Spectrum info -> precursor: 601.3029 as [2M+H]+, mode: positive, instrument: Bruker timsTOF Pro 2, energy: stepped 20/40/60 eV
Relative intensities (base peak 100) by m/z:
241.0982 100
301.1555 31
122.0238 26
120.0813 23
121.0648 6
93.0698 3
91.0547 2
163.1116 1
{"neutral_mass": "300.1474", "precursor_ion": "C34H41N4O6+", "fragments": "301.1555 C17H21N2O3+, 241.0982 C14H13N2O2+, 122.0238 C6H4NO2+, 121.0648 C8H9O+, 120.0813 C8H10N+", "formula": "C17H20N2O3", "rdbe": "9", "groups": "amide, phenol, benzene ring, pyridine", "smiles": "CC(C)OCc1ccc(CNC(=O)c2ccc(O)nc2)cc1"}
